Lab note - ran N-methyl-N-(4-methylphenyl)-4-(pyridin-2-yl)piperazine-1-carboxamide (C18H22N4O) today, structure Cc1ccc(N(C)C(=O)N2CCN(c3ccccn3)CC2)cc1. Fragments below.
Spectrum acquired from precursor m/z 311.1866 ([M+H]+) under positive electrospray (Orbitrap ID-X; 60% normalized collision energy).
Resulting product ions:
[190.098, 18] C10H12N3O+
[148.087, 35] C8H10N3+
[148.075, 11] C9H10NO+
[147.092, 45] C9H11N2+
[132.068, 10] C8H8N2+
[121.076, 49] C7H9N2+
[120.081, 100] C8H10N+
[119.060, 11] C7H7N2+
[96.044, 18] C5H6NO+
[94.065, 5]
[91.054, 7] C7H7+
[70.029, 12] C3H4NO+
